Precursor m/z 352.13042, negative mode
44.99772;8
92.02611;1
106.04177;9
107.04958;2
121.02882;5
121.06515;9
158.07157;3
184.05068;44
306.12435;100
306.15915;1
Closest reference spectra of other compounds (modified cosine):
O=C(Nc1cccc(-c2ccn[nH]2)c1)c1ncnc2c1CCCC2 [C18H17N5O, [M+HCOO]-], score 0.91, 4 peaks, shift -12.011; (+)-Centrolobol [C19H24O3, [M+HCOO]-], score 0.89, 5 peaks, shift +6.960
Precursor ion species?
[M+HCOO]-
Formula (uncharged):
C18H17N3O2
Annotated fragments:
306.12435 C18H16N3O2-
Tentative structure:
COc1cccc(CC(=O)Nc2ccc(-c3ccn[nH]3)cc2)c1
Which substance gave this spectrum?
2-(3-methoxyphenyl)-N-[4-(1H-pyrazol-3-yl)phenyl]acetamide
Instrument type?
Orbitrap ID-X
Collision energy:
NCE 15/20/60 merged
